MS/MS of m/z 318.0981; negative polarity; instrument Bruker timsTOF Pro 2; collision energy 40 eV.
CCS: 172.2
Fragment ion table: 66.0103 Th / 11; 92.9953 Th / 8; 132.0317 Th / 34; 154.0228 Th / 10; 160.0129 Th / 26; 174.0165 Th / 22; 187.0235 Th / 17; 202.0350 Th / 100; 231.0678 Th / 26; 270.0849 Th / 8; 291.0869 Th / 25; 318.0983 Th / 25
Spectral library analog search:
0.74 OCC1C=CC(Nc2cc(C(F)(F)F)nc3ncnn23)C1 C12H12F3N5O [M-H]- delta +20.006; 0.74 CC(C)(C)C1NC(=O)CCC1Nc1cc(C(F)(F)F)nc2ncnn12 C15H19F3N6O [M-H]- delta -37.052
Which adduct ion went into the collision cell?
[M-H]-
Exact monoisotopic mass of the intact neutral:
319.1045
Give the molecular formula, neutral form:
C15H12F3N5
Proposed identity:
N-({bicyclo[4.2.0]octa-1,3,5-trien-7-yl}methyl)-5-(trifluoromethyl)-[1,2,4]triazolo[1,5-a]pyrimidin-7-amine
Structure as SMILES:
c12ncnn1c(NCC1Cc3ccccc31)cc(C(F)(F)F)n2
